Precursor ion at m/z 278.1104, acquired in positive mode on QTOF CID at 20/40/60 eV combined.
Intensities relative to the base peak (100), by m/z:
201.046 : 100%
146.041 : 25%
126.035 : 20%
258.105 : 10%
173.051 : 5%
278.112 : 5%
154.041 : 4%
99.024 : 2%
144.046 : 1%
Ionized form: [M+H]+
Formula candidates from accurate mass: C6H15ClF3N7 (+0.6 ppm), C14H13F2N3O (+1.6 ppm), C13H18ClF2NO (-5.0 ppm); 22 CHNOPSFCl formulas within 10 ppm
Suggest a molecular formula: C14H13F2N3O
Fragmentation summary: 258.105 C14H13FN3O+; 201.046 C11H6FN2O+; 173.051 C10H6FN2+
Can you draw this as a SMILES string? CC(F)CNC(=O)c1ccc(-c2cncnc2)cc1F
